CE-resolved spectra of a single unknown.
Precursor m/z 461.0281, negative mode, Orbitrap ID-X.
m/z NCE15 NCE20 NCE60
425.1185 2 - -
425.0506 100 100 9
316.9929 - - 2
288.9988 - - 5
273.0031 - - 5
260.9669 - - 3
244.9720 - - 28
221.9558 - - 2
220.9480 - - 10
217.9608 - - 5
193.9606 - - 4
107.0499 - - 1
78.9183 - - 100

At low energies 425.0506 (C21H18BrN2O3-) dominates the spectrum; 78.9183 (Br-) does so at high energies.
ADDUCT	[M+Cl]-
FRAGMENTS	425.0506 C21H18BrN2O3-, 244.9720 C11H6BrN2-, 78.9183 Br-
FORMULA	C21H19BrN2O3
SMILES	O=C(c1c[nH]c2ccc(Br)cc12)C1CCCN1C(=O)OCc1ccccc1
NAME	benzyl 2-(5-bromo-1H-indole-3-carbonyl)pyrrolidine-1-carboxylate
